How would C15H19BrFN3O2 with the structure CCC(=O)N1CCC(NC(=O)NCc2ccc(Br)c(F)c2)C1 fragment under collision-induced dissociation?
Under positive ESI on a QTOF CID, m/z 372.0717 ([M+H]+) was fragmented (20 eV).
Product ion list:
|ProductMz|RA|
|:---|:---|
|70.065|0.02|
|87.091|0.14|
|113.072|0.03|
|143.118|1.00|
|169.097|0.18|
|186.957|0.04|
|316.045|0.06|
|372.072|0.21|
CCS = 173.7
